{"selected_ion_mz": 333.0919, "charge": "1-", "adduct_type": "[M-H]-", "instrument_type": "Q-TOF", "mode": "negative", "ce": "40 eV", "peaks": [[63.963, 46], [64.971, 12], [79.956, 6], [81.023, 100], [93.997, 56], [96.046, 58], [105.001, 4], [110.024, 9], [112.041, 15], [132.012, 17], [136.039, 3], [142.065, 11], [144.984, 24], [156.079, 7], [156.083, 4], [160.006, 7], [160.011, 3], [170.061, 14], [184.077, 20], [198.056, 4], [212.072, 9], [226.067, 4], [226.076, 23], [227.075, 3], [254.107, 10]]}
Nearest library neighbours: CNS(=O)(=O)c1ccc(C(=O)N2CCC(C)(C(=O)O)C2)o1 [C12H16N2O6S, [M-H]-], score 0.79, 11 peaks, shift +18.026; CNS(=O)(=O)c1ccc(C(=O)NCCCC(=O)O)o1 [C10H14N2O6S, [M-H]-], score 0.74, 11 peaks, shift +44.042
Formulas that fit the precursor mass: C16H18N2O4S (+1.3 ppm), C17H14N6S (-2.7 ppm), C13H16F6O3 (-3.6 ppm); 85 CHNOPSFCl formulas within 10 ppm
Which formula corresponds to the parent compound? C16H18N2O4S
Structural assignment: CNS(=O)(=O)c1ccc(C(=O)NC2(c3ccccc3)CCC2)o1
